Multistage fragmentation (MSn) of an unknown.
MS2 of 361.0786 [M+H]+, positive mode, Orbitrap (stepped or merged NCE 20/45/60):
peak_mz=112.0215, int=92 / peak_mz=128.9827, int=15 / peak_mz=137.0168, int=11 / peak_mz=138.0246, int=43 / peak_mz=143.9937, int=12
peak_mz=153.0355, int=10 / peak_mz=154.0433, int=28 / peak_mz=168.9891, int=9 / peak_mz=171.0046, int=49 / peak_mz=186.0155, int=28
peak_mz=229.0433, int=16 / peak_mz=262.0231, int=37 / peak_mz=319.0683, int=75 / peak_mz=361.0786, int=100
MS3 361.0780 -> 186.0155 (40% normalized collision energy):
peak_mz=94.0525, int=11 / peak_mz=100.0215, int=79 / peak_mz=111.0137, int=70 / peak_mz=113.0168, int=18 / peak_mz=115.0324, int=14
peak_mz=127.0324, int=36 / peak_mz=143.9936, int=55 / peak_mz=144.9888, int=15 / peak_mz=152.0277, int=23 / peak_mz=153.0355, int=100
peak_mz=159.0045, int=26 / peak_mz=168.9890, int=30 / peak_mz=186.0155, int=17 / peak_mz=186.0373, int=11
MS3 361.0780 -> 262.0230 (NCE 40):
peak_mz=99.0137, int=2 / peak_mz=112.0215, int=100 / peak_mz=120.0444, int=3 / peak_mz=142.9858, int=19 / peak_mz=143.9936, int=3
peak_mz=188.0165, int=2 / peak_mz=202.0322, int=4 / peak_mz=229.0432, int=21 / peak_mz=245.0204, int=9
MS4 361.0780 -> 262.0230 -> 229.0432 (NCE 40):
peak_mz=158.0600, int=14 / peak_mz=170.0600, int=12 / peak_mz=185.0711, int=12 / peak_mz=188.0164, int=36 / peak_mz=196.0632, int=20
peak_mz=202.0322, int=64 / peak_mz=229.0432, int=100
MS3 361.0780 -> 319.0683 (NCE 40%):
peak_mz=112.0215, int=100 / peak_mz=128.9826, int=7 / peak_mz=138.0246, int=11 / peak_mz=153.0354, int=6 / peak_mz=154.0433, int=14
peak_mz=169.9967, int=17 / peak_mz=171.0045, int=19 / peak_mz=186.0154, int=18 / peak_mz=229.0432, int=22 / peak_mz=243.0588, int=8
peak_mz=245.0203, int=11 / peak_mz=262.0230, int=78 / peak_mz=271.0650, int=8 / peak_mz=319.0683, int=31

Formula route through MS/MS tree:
C16H17N4O2S2+ -(C2H2O)-> C14H15N4OS2+
1. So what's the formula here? C16H16N4O2S2
2. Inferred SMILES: COc1ccccc1Nc1nc(-c2sc(NC(C)=O)nc2C)cs1
